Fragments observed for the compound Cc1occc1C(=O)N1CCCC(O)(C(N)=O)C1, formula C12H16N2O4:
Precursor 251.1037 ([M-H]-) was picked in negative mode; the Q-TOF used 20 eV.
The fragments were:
strong (>30%): 206.0827 251.1040
medium (5-30%): 125.0715 134.0242 178.0879 215.0831 233.0934
weak (<5%): 190.0879
Ion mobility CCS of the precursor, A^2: 156.8
